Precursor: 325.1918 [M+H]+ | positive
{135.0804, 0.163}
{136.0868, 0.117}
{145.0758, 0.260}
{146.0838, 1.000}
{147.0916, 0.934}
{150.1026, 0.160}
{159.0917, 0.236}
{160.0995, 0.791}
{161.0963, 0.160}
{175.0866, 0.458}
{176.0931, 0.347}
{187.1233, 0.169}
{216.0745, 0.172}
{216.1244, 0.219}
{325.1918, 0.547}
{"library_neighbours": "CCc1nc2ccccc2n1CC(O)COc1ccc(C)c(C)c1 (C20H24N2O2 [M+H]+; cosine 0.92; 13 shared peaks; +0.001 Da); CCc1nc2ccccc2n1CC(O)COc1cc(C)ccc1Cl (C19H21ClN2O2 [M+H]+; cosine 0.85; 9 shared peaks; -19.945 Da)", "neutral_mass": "324.1838", "formula": "C20H24N2O2", "fragments": "187.1233 C12H15N2+, 161.0963 C11H13O+", "smiles": "C(c1ccccc1)N(C)C(=O)CCC(=O)N(C)Cc1ccccc1", "name": "N,N'-dibenzyl-N,N'-dimethylbutanediamide", "instrument": "Orbitrap ID-X", "collision_energy": "NCE 45"}
